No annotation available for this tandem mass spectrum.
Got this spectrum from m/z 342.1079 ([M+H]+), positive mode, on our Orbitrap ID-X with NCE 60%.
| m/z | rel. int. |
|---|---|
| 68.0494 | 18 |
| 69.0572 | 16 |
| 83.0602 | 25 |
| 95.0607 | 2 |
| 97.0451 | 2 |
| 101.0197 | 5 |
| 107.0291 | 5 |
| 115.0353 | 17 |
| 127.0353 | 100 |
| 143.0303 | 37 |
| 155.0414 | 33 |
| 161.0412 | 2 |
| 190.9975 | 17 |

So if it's [M+H]+, the molecule itself is 342.1079 - 1.0073 = 341.1006 Da.
Mass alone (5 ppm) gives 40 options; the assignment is C15H17F2N3O2S, error -1.0 ppm, RDBE 8.
Taking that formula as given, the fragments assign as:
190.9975 C7H5F2O2S+, loss of C8H13N3
127.0353 C7H5F2+, loss of C8H13N3O2S
115.0353 C6H5F2+, loss of C9H13N3O2S
83.0602 C4H7N2+, loss of C11H11F2NO2S
68.0494 C4H6N+, loss of C11H12F2N2O2S
Substructures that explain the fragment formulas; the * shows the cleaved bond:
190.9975 *S(=O)(=O)c1cc(F)c(C)cc1F
127.0353 *c1cc(F)c(C)cc1F
115.0353 *c1cc(F)c(*)cc1F
83.0602 *n1cc(C)cn1
These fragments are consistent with 1-[1-(2,5-difluoro-4-methylbenzenesulfonyl)pyrrolidin-3-yl]-4-methyl-1H-pyrazole, C15H17F2N3O2S (Cc1cnn(C2CCN(S(=O)(=O)c3cc(F)c(C)cc3F)C2)c1).
